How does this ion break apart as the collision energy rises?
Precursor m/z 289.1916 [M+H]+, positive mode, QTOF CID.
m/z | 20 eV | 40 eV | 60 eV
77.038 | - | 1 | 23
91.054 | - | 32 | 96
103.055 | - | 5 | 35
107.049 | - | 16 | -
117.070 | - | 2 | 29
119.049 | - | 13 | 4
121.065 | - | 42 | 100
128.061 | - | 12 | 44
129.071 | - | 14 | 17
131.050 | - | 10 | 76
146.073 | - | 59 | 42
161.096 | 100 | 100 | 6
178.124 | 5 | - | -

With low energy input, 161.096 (C11H13O+) is the prominent product ion; with high energy input, 121.065 (C8H9O+) is.
{"fragments": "161.096 C11H13O+; 146.073 C10H10O+; 131.050 C9H7O+; 129.071 C10H9+; 128.061 C10H8+; 121.065 C8H9O+; 119.049 C8H7O+; 117.070 C9H9+", "formula": "C17H24N2O2", "smiles": "COc1ccc(C(NC(=O)NC2(C)CCC2)C2CC2)cc1"}
